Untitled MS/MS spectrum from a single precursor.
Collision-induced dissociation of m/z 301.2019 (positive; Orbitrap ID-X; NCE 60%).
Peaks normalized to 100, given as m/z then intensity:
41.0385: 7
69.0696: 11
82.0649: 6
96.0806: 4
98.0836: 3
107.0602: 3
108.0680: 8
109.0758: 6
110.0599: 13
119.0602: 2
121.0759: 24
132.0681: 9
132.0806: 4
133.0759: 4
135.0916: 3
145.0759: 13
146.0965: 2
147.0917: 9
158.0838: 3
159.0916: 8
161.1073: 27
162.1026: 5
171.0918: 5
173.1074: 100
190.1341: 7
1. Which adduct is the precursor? [M+H]+
2. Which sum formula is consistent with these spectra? C17H24N4O
3. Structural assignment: CC(NC(=O)N1Cc2cccnc2N2CCCC2C1)C1CC1
